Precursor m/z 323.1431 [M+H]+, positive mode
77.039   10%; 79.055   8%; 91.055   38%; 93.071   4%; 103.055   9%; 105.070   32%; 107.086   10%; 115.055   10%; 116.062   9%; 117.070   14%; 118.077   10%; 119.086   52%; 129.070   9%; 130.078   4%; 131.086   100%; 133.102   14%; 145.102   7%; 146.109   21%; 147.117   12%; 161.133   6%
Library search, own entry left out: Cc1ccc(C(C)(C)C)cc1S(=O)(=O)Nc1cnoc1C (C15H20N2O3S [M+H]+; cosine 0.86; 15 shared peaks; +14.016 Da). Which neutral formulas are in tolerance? C16H22N2O3S (+2.2 ppm), C15H27ClO3S (-3.5 ppm), C13H20F2N2O5 (+5.6 ppm); 45 CHNOPSFCl formulas within 10 ppm. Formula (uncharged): C16H22N2O3S. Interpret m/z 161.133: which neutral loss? C4H6N2O3S. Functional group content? sulfonamide, benzene ring. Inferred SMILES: Cc1conc1NS(=O)(=O)c1c(C)cc(C(C)(C)C)cc1C. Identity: 4-tert-butyl-2,6-dimethyl-N-(4-methyl-1,2-oxazol-3-yl)benzene-1-sulfonamide. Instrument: Bruker timsTOF Pro 2. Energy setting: 60 eV. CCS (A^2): 180.6.
